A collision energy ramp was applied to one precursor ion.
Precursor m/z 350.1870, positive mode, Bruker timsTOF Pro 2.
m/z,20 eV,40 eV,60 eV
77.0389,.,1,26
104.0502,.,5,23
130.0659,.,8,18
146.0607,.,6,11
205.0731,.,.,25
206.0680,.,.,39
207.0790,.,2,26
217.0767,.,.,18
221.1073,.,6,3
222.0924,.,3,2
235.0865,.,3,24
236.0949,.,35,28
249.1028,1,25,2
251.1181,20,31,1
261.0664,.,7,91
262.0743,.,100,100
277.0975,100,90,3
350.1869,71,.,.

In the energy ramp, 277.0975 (C17H13N2O2+) starts as the base peak and 262.0743 (C16H10N2O2+) ends as it.
adduct: [M+H]+
formula: C21H23N3O2
smiles: CCC(C)NC(=O)c1cn(-c2ccccc2)nc1-c1ccccc1OC
